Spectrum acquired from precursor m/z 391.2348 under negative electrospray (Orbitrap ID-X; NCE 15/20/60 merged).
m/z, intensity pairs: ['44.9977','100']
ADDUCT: [M+HCOO]-
FORMULA: C19H30N4O2
SMILES: C1COC(C)(CC)CN1C(=O)NCc1cc(C)nc(N2CCCC2)c1
